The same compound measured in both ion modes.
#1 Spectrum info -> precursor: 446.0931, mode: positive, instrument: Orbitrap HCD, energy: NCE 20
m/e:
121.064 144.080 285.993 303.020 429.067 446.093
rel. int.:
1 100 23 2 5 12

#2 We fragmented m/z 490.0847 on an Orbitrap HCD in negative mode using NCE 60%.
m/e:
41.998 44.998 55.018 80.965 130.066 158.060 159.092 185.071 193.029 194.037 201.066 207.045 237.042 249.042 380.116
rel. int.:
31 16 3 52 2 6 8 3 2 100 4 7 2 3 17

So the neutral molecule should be 445.0858 from 446.0931 as [M+H]+; 445.0865 from 490.0847 as [M+HCOO]-.
{"formula": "C21H20ClN3O4S", "fragments": "from the [M+HCOO]- precursor, 380.116 C21H19ClN3O2-, 185.071 C11H9N2O-, 41.998 CNO-", "smiles": "CC1CS(=O)(=O)N(c2ccc(C(=O)NCCc3c[nH]c4ccccc34)c(Cl)c2)C1=O"}
